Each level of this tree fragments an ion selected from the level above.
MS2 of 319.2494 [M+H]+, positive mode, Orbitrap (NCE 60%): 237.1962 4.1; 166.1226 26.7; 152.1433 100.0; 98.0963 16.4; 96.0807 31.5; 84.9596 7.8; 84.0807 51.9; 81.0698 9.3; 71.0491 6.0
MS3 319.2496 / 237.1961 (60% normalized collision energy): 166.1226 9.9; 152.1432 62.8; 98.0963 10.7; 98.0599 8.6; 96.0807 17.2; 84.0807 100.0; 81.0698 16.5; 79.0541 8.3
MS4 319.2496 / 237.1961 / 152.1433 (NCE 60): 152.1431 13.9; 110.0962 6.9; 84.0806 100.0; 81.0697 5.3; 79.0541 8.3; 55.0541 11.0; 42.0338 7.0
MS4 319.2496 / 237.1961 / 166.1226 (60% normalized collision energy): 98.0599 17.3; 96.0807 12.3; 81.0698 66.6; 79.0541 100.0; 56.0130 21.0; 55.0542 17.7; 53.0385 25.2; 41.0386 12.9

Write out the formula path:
C18H31N4O+, minus C4H6N2 gives C14H25N2O+, minus C4H7NO gives C10H18N+
C18H31N4O+, minus C4H6N2 gives C14H25N2O+, minus C4H9N gives C10H16NO+
Deduce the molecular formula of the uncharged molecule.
C18H30N4O
In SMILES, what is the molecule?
Cc1nccn1CCCC(=O)N1CCC(CN2CCCC2)CC1
